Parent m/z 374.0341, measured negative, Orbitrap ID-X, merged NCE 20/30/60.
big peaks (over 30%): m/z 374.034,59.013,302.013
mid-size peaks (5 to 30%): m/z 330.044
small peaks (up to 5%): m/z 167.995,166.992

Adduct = [M-H]-
Fragments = 330.044 C18H14Cl2NO-; 302.013 C16H10Cl2NO-; 59.013 C2H3O2-
Formula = C19H15Cl2NO3
Rdbe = 12
Smiles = c1c(-c2nc(CCCC(=O)O)oc2-c2ccccc2)ccc(Cl)c1Cl
